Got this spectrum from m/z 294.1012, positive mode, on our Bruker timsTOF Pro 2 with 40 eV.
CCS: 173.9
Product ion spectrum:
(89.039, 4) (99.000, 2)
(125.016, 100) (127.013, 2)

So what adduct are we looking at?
[M+H]+
Neutral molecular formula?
C14H16ClN3O2
Tentative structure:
O=C1NCC2CN(Cc3ccc(Cl)cc3)CCN2C1=O
